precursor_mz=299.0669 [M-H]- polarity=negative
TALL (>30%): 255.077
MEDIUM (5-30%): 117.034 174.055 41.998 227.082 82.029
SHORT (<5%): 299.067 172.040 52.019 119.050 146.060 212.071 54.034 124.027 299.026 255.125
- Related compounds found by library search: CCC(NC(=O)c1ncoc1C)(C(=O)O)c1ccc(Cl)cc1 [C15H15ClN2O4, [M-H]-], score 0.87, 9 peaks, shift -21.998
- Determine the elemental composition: C15H12N2O5
- Formula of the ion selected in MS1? C15H11N2O5-
- Note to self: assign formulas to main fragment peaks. 255.077 C14H11N2O3-, 227.082 C13H11N2O2-, 174.055 C10H8NO2-, 117.034 C8H5O-, 41.998 CNO-
- Annotation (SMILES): Cc1ocnc1C(=O)NCc1c(C(=O)O)oc2ccccc12
- Which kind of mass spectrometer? Orbitrap ID-X
- CE: merged NCE 15/20/60
